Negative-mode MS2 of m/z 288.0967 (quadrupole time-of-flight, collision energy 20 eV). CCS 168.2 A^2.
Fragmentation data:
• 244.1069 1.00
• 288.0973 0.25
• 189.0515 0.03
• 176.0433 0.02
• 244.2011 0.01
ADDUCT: [M-H]-
FORMULA: C12H14F3N3O2
RDBE: 6
GROUPS: carboxylic acid, piperidine, pyrimidine, trifluoromethyl
SMILES: Cc1nc(N2CCCC(C(=O)O)C2)cc(C(F)(F)F)n1
